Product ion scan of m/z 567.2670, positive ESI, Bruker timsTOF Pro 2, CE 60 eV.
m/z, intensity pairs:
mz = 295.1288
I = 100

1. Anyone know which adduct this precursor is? [2M+Na]+
2. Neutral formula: C13H16N6O
